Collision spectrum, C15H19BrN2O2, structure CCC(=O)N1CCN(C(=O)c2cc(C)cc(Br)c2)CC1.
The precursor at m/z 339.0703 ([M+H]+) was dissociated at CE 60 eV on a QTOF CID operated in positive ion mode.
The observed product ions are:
mass	rel. int.	Annotation
89.039	253	C7H5+
90.047	491	C7H6+
168.966	1000	C7H6Br+
196.960	251	C8H6BrO+
Ion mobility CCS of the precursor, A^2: 177.0
